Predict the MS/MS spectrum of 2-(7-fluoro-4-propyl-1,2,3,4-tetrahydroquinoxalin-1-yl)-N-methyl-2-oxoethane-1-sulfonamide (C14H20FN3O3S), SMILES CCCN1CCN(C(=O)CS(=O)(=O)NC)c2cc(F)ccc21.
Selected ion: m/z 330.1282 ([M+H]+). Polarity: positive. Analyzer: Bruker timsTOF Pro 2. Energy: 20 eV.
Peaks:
(192.0696, 2.3);(193.0774, 2.0);(193.1139, 4.7);(194.1216, 16.1);(207.1297, 6.8);(235.1249, 100.0);(299.0865, 2.9);(330.1285, 30.2)
Ion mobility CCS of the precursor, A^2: 168.7
